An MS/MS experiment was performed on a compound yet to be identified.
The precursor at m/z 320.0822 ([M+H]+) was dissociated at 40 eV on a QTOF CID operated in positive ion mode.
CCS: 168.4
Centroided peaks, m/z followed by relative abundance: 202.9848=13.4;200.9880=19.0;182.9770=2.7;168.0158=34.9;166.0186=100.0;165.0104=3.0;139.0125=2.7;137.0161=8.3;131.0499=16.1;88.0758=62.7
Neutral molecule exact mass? 319.0742. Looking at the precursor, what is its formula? C14H20Cl2NO3+. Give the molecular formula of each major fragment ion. 200.9880 C9H7Cl2O+, 137.0161 C8H6Cl+, 131.0499 C9H7O+, 88.0758 C4H10NO+. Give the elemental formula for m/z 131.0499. C9H7O+. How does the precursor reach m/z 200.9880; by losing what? C5H13NO2. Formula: C14H19Cl2NO3. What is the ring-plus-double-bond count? 5. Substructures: alcohol, methoxy, tertiary amine, benzene ring, aryl chloride. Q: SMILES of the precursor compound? COC(CN(C)C1c2cc(Cl)cc(Cl)c2CC1O)OC. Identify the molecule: 4,6-dichloro-1-[(2,2-dimethoxyethyl)(methyl)amino]-2,3-dihydro-1H-inden-2-ol.
